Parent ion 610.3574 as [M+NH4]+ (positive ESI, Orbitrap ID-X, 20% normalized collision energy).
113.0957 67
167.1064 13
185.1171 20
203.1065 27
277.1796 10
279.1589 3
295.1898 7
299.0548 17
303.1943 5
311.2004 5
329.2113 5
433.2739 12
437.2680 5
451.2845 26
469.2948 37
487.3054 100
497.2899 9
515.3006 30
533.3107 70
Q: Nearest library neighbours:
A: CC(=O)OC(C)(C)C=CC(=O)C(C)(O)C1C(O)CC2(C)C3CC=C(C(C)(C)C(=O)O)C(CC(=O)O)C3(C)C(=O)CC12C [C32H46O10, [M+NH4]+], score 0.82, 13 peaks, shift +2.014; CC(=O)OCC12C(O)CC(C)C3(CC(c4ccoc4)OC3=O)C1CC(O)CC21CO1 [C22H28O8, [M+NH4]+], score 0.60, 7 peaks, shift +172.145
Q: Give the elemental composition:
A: C32H48O10
Q: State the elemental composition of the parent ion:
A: C32H52NO10+
Q: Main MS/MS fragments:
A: 533.3107 C30H45O8+, 515.3006 C30H43O7+, 487.3054 C29H43O6+, 469.2948 C29H41O5+, 451.2845 C29H39O4+, 203.1065 C13H15O2+, 185.1171 C10H17O3+, 113.0957 C7H13O+
Q: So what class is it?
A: Triterpenoids
Q: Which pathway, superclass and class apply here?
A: Terpenoids / Triterpenoids
Q: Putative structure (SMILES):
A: CC(=O)OC(C)(C)CCC(=O)C(C)(O)C1C(O)CC2(C)C3CC=C(C(C)(C)C(=O)O)C(CC(=O)O)C3(C)C(=O)CC12C
